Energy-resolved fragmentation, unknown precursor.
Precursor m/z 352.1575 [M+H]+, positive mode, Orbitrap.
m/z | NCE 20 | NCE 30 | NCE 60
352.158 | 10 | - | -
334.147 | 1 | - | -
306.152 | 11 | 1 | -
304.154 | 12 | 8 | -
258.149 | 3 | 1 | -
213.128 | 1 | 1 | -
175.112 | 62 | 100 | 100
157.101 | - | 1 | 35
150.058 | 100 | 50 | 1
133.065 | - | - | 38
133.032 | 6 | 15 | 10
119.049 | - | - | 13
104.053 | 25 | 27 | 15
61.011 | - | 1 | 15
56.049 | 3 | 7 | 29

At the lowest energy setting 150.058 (C5H12NO2S+) is the base peak; at the highest, 175.112 (C12H15O+) is.
Q: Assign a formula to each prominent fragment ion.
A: 306.152 C17H24NO2S+; 304.154 C17H22NO4+; 175.112 C12H15O+; 157.101 C12H13+; 150.058 C5H12NO2S+; 133.065 C9H9O+; 133.032 C5H9O2S+; 119.049 C8H7O+
Q: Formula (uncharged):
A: C18H25NO4S
Q: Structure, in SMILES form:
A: CSCCC(NC(=O)Cc1ccc2c(c1)CCC(C)(C)O2)C(=O)O
